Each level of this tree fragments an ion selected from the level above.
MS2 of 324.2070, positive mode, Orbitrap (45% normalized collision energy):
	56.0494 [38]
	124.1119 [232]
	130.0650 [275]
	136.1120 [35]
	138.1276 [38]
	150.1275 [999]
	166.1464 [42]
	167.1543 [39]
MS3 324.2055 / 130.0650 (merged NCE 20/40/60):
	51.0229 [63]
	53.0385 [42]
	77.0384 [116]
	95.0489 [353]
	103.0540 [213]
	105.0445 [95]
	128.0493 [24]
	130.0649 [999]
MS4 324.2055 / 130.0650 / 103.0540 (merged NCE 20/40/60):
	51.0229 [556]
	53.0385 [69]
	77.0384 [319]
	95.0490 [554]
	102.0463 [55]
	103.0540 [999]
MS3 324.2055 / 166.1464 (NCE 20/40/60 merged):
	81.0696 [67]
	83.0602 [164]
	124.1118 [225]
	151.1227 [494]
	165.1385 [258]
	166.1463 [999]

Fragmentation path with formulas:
C20H26N3O+, minus C11H18N2O gives C9H8N+, minus CHN gives C8H7+
C20H26N3O+, minus C10H8NO gives C10H18N2+
1. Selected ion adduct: [M+H]+
2. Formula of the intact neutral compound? C20H25N3O
3. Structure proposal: O=C(Cc1c[nH]c2ccccc12)N1CC(N2CC3CCCC3C2)C1
